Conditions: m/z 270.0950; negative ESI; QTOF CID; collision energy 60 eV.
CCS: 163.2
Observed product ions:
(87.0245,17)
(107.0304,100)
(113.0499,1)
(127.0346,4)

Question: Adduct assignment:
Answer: [M-H]-
Question: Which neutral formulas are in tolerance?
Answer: C13H15F2NO3 (+1.0 ppm), C10H20Cl2FN3 (+1.6 ppm), C6H18FN7S2 (-9.7 ppm); 23 CHNOPSFCl formulas within 10 ppm
Question: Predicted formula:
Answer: C13H15F2NO3
Question: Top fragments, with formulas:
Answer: 127.0346 C7H5F2-, 107.0304 C7H4F-, 87.0245 C7H3-
Question: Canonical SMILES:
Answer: CCCN(CC(=O)O)C(=O)c1cc(F)c(C)cc1F
